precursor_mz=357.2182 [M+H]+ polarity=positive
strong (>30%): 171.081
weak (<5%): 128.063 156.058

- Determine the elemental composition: C21H28N2O3
- Which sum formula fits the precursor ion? C21H29N2O3+
- Index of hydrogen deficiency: 9
- Structural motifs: amide, alcohol, methoxy, tertiary amine, benzene ring, piperidine
- Putative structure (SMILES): c1cccc2c(OC)ccc(CN3CCCC(O)(CC(=O)N(C)C)C3)c12
- Instrument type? Bruker timsTOF Pro 2
- CE: 40 eV
- Collision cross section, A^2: 187.3
